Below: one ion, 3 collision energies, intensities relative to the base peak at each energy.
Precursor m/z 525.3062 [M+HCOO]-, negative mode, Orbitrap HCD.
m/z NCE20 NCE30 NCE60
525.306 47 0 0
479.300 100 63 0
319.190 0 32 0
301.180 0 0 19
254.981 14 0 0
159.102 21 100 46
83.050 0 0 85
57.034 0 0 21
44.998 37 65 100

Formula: C27H44O7
Class: Lipids and lipid-like molecules > Steroids and steroid derivatives > Bile acids, alcohols and derivatives
Np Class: Terpenoids / Steroids
Smiles: CC(C)(O)CCC(O)C(C)(O)C1CCC2(O)C3=CC(=O)C4CC(O)C(O)CC4(C)C3CCC12C
Name: 20-HYDROXYECDYSONE
